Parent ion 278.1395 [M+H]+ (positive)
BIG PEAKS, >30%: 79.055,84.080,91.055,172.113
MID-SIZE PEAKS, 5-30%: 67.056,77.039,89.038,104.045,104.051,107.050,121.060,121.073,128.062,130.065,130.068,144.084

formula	C15H19NO4
diagnostic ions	91.055 = benzyl/tropylium, 84.080 = tetrahydropyridinium (piperidine type), 77.039 = phenyl
smiles	c1(C(OC)C(=O)N2CCCCC2C(=O)O)ccccc1
instrument	Bruker timsTOF Pro 2
collision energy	60 eV
ccs	157.7
